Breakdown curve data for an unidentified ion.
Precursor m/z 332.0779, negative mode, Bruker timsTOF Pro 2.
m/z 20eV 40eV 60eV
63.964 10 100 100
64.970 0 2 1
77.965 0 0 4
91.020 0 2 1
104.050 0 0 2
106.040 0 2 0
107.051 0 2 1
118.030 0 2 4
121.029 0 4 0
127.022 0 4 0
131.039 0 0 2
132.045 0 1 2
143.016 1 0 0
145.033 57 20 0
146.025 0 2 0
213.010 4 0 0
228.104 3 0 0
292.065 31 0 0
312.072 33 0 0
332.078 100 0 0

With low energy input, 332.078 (C14H16F2NO4S-) is the prominent product ion; with high energy input, 63.964 (O2S-) is.
Question: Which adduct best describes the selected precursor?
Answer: [M-H]-
Question: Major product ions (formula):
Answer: 312.072 C14H15FNO4S-, 292.065 C14H14NO4S-, 145.033 C6H9O2S-, 63.964 O2S-
Question: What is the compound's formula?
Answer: C14H17F2NO4S
Question: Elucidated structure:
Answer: O=S(=O)(CC(F)(F)CC1CC1)NCc1ccc2c(c1)OCO2
